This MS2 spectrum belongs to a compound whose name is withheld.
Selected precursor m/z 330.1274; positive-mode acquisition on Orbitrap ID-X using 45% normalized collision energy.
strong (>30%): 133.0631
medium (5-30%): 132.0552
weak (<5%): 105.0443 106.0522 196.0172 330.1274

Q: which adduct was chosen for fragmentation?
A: [M+H]+
Q: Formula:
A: C17H19N3O2S
Q: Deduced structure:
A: Cc1cc(C)c(C)c(S(=O)(=O)Nc2ccn3nccc3c2)c1C
